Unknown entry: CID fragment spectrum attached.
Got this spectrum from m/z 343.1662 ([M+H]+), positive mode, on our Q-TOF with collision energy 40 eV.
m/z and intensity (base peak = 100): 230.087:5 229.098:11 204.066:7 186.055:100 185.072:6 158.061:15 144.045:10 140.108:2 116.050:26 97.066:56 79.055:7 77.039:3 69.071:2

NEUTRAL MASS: 342.1580
PRECURSOR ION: C19H23N2O4+
FRAGMENTS: 186.055 C11H8NO2+; 116.050 C8H6N+; 97.066 C6H9O+
DIAGNOSTIC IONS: 77.039 = phenyl
FORMULA: C19H22N2O4
RDBE: 10
GROUPS: amide; benzene ring; morpholine
SMILES: Cc1oc(-c2ccccc2)nc1C(=O)N1CCOC2(CCCOC2)C1
NAME: 4-(5-methyl-2-phenyl-1,3-oxazole-4-carbonyl)-1,8-dioxa-4-azaspiro[5.5]undecane
